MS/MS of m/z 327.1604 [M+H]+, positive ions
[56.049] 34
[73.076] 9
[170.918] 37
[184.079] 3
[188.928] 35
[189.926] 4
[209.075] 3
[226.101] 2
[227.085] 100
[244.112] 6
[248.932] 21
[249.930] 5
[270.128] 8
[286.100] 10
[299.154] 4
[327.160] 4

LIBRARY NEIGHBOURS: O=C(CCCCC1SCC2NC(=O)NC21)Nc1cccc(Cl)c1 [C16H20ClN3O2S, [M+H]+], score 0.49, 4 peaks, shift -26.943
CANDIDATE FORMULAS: C14H28Cl2N2O2 (+1.0 ppm), C11H16F2N10 (+1.2 ppm), C13H22N6O2S (+1.9 ppm), C12H24ClFN4O3 (+3.1 ppm), C20H22O4 (+4.0 ppm); 22 CHNOPSFCl formulas within 5 ppm
FORMULA: C13H22N6O2S
PRECURSOR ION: C13H23N6O2S+
FRAGMENTS: 227.085 C10H15N2O2S+; 73.076 C3H9N2+; 56.049 C3H6N+
RDBE: 6
INSTRUMENT: Orbitrap ID-X
COLLISION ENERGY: 20% (normalized)
